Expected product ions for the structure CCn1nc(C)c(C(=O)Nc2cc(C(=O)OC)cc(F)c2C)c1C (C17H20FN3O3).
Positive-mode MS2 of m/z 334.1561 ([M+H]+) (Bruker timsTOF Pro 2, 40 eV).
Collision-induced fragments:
strong (>30%): 151.0871 [C8H11N2O+] 178.0305 [C9H5FNO2+]
medium (5-30%): 97.0766 [C5H9N2+] 122.0409 [C7H5FN+] 123.0558 [C6H7N2O+] 125.1079 [C7H13N2+] 302.1300 [C16H17FN3O2+]
weak (<5%): 274.0989 [C14H13FN3O2+]
